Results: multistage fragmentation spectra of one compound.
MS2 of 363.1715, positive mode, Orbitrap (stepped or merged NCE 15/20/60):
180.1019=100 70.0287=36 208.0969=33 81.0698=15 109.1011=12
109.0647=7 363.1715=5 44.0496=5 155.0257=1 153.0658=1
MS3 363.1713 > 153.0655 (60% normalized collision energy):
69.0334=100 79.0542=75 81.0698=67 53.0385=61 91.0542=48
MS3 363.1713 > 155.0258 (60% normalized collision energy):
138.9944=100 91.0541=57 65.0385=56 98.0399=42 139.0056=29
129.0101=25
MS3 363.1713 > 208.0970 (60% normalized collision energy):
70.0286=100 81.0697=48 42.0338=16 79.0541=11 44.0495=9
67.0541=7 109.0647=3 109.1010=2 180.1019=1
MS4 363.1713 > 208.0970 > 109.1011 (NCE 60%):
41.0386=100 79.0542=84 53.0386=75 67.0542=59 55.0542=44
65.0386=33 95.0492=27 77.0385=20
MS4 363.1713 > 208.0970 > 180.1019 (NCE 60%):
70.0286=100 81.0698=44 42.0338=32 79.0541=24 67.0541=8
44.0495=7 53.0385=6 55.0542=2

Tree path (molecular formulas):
C19H24FN2O4+ -(C12H15FO2)-> C7H9N2O2+
C19H24FN2O4+ -(C8H10FNO)-> C11H14NO3+ -(CO)-> C10H14NO2+
adduct	[M+H]+
formula	C19H23FN2O4
smiles	CCOc1cc(F)ccc1NC(=O)C(C)N1C(=O)C2CCCCC2C1=O
